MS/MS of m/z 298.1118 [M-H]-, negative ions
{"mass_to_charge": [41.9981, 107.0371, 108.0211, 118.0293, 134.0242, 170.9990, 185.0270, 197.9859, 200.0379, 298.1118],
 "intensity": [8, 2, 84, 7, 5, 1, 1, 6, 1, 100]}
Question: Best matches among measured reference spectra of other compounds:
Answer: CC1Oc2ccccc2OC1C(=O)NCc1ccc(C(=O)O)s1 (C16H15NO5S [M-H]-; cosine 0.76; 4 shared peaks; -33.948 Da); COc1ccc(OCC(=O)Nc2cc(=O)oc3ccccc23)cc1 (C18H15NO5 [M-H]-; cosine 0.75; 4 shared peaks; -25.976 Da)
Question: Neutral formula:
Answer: C14H21NO4S
Question: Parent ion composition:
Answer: C14H20NO4S-
Question: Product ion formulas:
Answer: 197.9859 C7H4NO4S-, 41.9981 CNO-
Question: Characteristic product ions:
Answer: 41.9981 = cyanate
Question: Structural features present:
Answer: amide; sulfonamide; benzene ring
Question: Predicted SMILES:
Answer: CCOc1ccc(S(=O)(=O)NC(=O)CC(C)(C)C)cc1
Question: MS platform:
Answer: Orbitrap ID-X
Question: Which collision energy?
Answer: NCE 20/45/60 merged
